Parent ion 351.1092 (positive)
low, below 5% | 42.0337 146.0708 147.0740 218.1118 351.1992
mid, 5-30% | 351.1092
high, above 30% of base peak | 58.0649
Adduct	[M+H]+
Formula	C13H17F3N4O2S
Fragments	58.0649 C3H8N+
Diagnostic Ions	58.0649 = dimethyliminium
Smiles	CN(C)CC(=O)N1CCN(C(=O)c2csc(C(F)(F)F)n2)CC1
Instrument	Orbitrap ID-X
Collision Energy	merged NCE 20/30/60
